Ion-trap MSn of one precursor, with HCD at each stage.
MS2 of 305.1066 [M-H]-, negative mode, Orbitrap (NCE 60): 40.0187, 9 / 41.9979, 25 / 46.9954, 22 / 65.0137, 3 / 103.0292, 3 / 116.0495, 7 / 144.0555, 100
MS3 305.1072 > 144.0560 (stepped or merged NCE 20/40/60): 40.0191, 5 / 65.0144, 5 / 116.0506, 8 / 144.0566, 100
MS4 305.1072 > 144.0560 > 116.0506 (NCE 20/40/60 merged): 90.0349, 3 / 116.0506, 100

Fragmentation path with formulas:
C14H17N4O2S- -(C6H11NO2S)-> C8H6N3- -(N2)-> C8H6N-
Provide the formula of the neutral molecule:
C14H18N4O2S
Tentative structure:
C(=O)(NC(CO)CCSC)c1cc(-c2ccccn2)n[nH]1
